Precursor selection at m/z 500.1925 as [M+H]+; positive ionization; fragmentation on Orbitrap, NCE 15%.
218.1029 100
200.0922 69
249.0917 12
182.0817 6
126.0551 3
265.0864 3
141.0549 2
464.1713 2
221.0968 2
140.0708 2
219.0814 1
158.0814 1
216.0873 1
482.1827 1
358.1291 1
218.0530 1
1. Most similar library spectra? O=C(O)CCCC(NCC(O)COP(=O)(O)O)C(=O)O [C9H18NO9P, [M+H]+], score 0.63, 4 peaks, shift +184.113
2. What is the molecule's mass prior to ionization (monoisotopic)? 499.1842
3. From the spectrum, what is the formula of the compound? C26H29NO9
4. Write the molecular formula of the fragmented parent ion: C26H30NO9+
5. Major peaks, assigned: 249.0917 C17H13O2+, 218.1029 C9H16NO5+, 200.0922 C9H14NO4+
6. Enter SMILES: COCC1OC(OC2OC(=O)C(C(O)c3ccccc3)=C2c2ccccc2)C(NC(C)=O)C(O)C1O
